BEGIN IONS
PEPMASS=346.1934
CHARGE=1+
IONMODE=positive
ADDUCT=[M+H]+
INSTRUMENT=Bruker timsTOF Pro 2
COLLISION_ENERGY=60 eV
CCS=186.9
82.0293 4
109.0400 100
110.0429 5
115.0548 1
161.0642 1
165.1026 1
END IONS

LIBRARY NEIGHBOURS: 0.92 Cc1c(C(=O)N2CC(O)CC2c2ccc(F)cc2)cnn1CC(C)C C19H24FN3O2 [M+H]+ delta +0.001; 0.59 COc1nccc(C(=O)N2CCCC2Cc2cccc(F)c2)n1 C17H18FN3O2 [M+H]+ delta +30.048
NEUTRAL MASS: 345.1853
FORMULA: C19H24FN3O2
FRAGMENTS: 109.0400 C5H5N2O+; 82.0293 C4H4NO+
SMILES: Cc1c(C(=O)N2CCOC(c3cccc(F)c3)C2)cnn1CC(C)C
